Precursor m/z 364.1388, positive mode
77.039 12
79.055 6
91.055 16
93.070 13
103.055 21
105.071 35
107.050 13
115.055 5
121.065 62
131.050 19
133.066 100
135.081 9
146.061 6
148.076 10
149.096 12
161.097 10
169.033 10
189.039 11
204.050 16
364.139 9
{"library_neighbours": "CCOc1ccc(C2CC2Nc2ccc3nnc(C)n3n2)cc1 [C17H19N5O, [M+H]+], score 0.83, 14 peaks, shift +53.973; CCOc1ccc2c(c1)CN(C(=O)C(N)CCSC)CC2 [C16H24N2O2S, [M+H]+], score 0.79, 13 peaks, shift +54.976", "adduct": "[M+H]+", "candidate_formulas": "C14H17F4N5O2 (-0.9 ppm), C17H16F3N5O (+2.3 ppm), C11H26FN3O5S2 (+4.8 ppm), C13H23FN5O2PS (+5.8 ppm); 83 CHNOPSFCl formulas within 10 ppm", "formula": "C17H16F3N5O", "fragments": "133.066 C9H9O+; 121.065 C8H9O+; 103.055 C8H7+", "diagnostic_ions": "77.039 = phenyl", "rdbe": "11", "groups": "benzene ring, trifluoromethyl", "smiles": "CCOc1cccc(C2CC2Nc2ccc3nnc(C(F)(F)F)n3n2)c1", "name": "N-[2-(3-ethoxyphenyl)cyclopropyl]-3-(trifluoromethyl)-[1,2,4]triazolo[4,3-b]pyridazin-6-amine", "instrument": "Bruker timsTOF Pro 2", "collision_energy": "40 eV", "ccs": "189.7"}
